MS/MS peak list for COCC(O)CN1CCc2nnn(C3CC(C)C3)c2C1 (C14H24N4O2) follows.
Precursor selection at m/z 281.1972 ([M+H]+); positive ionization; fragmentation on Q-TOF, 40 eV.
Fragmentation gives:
low abundance	71.050 [C4H7O+] / 83.060 / 135.093 [C8H11N2+] / 168.103
less abundant	69.070 [C5H9+] / 70.064 [C4H8N+] / 79.053 / 93.070 / 97.076 / 108.055 / 109.077 / 111.092 / 163.098 [C8H11N4+] / 164.120 [C9H14N3+] / 181.107 / 213.134
abundant	86.060 [C4H8NO+] / 96.056 [C4H6N3+] / 118.087 [C5H12NO2+] / 137.083 [C6H9N4+]
